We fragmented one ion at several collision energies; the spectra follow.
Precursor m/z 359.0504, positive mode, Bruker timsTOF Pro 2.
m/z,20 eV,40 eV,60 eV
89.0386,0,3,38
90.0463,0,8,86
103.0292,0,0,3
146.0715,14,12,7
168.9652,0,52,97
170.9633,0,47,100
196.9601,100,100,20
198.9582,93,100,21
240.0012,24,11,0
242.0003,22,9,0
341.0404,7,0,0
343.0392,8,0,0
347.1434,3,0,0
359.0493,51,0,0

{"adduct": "[M+H]+", "fragments": "240.0012 C10H11BrNO+, 196.9601 C8H6BrO+, 168.9652 C7H6Br+, 146.0715 C8H8N3+, 90.0463 C7H6+, 89.0386 C7H5+", "formula": "C16H15BrN4O", "smiles": "Cc1ccc(Br)cc1C(=O)NCCNc1ccc(C#N)cn1"}
